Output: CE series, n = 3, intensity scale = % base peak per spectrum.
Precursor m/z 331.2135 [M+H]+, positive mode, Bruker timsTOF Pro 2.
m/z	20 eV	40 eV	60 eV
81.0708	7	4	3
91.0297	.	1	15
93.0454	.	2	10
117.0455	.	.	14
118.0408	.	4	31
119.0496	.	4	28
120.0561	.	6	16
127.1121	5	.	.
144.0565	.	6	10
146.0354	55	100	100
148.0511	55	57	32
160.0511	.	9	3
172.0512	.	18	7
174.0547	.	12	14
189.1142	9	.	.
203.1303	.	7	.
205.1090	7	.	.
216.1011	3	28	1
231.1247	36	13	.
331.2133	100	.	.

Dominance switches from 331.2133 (C18H27N4O2+) to 146.0354 (C7H4N3O+) across the collision energy range.
Exercise: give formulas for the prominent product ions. 231.1247 C12H15N4O+, 172.0512 C9H6N3O+, 148.0511 C7H6N3O+, 146.0354 C7H4N3O+, 120.0561 C6H6N3+, 118.0408 C6H4N3+
Q: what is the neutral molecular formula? C18H26N4O2
Molecular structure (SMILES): CCCN(C(=O)c1cnn2ccncc12)C1CC(OCC)C1(C)C
